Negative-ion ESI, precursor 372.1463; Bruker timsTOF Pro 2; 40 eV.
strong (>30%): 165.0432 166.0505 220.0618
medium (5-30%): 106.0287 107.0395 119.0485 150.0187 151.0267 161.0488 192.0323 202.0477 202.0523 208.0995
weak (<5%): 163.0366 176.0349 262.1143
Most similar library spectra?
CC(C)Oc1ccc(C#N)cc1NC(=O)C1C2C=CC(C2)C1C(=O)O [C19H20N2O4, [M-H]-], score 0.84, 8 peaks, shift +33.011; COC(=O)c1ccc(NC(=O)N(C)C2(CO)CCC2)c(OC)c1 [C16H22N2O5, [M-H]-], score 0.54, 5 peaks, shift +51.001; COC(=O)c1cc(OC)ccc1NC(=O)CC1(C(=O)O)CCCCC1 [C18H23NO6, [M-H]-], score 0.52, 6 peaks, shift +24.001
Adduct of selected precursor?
[M-H]-
Which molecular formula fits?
C20H23NO6
Precursor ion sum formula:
C20H22NO6-
Identify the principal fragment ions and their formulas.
220.0618 C11H10NO4-; 208.0995 C11H14NO3-; 202.0523 C11H8NO3-; 192.0323 C9H6NO4-; 166.0505 C8H8NO3-; 165.0432 C8H7NO3-; 161.0488 C9H7NO2-; 106.0287 C6H4NO-
Molecular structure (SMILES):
C1(C(=O)O)C2C=CC(C2)C1C(=O)Nc1cc(C(=O)OC)ccc1OC(C)C
